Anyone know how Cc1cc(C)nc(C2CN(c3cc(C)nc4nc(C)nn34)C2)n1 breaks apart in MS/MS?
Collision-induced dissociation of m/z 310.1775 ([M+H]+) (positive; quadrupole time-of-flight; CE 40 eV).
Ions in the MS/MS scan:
data <- data.frame(mz = c(108.0566, 132.0686, 135.0673, 135.0924, 147.0922, 176.0938, 310.1780),
  intensity = c(2, 3, 2, 9, 13, 100, 5),
  ion = c(NA, "C8H8N2+", "C6H7N4+", "C8H11N2+", "C9H11N2+", "C8H10N5+", "C16H20N7+"))
Collision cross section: 179.7
